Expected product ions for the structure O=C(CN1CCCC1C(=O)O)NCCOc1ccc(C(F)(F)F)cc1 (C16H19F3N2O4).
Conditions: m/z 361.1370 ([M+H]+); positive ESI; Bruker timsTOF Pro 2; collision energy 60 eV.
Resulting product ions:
Minor: 67.0417, 68.0501, 80.0496, 96.0795
Intermediate: 84.0809, 128.0705
Dominant: 70.0653, 82.0652, 100.0757
